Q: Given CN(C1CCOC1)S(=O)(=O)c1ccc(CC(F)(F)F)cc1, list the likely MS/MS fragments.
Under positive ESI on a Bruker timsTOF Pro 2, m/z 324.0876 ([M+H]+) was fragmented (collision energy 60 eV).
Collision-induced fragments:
```text
83.0289 -> 5;
99.0223 -> 6;
109.0454 -> 100;
119.0299 -> 9;
139.0354 -> 11 "C8H5F2+";
147.0359 -> 4 "C5H9NO2S+"
```
